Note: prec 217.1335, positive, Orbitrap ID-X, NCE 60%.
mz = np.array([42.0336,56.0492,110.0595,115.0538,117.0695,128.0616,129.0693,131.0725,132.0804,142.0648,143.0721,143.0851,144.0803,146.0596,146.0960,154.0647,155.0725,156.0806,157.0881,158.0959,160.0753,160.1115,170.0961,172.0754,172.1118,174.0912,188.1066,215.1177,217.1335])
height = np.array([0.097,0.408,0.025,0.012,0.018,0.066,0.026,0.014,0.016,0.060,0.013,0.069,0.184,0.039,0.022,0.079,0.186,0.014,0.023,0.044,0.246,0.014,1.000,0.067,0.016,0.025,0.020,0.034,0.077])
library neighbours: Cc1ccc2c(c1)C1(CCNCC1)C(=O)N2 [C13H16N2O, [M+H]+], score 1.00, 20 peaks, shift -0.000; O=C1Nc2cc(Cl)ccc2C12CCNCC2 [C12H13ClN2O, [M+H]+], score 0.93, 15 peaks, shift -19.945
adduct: [M+H]+
candidate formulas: C13H16N2O (-0.2 ppm)
formula: C13H16N2O
fragments: 170.0961 C12H12N+, 160.0753 C10H10NO+, 56.0492 C3H6N+
groups: lactam; secondary amine; benzene ring; piperidine
smiles: Cc1ccc2c(c1)NC(=O)C21CCNCC1
